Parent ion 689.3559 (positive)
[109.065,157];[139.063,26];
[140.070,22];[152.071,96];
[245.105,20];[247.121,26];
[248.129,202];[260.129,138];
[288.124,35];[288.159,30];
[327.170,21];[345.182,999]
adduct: [2M+H]+
formula: C19H24N2O4
smiles: c1cc(NC(=O)C2C3CCCC32)cc(OCC(=O)NC2CC2)c1OC
instrument: Bruker timsTOF Pro 2
collision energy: stepped 20/40/60 eV
ccs: 259.4
